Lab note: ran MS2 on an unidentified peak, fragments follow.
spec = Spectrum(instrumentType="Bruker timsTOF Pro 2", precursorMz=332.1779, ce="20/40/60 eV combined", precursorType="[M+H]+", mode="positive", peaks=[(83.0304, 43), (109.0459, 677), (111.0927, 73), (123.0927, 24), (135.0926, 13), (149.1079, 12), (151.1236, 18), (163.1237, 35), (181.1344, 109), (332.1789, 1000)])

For [M+H]+ the neutral molecule weighs 332.1779 - 1.0073 = 331.1706.
Taking C18H22FN3O2 from the 36 candidates at 10 ppm (+3.1 ppm error, RDBE 9).
Given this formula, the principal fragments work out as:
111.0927 C6H11N2+, loss of C12H12FNO2
109.0459 C7H6F+, loss of C11H17N3O2; fluorobenzyl
Everything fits n1(C)nc(C)c(C2OCCC2C(=O)NCc2ccc(F)cc2)c1C, a C18H22FN3O2 molecule.
